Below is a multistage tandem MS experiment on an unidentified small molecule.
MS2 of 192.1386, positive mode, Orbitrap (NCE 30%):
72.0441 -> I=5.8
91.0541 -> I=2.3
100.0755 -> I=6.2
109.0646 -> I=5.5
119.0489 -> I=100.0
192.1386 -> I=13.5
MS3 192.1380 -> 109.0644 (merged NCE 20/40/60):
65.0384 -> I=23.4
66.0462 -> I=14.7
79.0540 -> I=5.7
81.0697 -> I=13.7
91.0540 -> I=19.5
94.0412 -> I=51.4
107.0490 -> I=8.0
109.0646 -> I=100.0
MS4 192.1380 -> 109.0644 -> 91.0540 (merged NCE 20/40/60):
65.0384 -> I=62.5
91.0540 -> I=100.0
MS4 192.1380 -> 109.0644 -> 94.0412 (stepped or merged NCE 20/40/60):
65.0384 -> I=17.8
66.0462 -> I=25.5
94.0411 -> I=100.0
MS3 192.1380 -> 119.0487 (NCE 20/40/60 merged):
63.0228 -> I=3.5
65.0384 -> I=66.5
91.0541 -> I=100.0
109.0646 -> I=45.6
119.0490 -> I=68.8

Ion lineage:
C12H18NO+ -(C4H11N)-> C8H7O+
{"adduct": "[M+H]+", "formula": "C12H17NO", "class": "Benzene and substituted derivatives / Toluenes", "smiles": "CCN(CC)C(=O)c1cccc(C)c1", "name": "Diethyltoluamide"}
